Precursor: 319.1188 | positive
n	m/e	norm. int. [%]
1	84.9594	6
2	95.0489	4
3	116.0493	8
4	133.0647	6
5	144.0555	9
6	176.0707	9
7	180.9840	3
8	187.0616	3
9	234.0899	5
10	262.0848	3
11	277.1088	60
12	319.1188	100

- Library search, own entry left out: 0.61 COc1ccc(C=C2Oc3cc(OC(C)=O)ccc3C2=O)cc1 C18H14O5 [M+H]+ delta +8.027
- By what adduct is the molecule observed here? [M+H]+
- Formula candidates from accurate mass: C10H15F5N4O2 (0.0 ppm), C18H14N4O2 (-0.5 ppm), C12H21F3O4S (+0.8 ppm), C15H15FN4O3 (-4.1 ppm); 33 CHNOPSFCl formulas within 5 ppm
- Predicted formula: C18H14N4O2
- What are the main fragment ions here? 277.1088 C16H13N4O+, 95.0489 C6H7O+
- Structural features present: methoxy, benzene ring, pyrimidine
- Annotated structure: COc1cccc(-c2cc(=O)n3[nH]c(-c4ccccc4)nc3n2)c1
- Instrument: Orbitrap ID-X
- Collision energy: stepped or merged NCE 20/45/60
